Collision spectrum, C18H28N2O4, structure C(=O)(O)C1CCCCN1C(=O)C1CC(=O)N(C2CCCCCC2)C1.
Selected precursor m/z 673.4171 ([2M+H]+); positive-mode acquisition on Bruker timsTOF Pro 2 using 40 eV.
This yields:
big peaks (above 30% of base peak): m/z 241.1188 337.2117
small peaks (below 5%): m/z 126.1285 212.0917
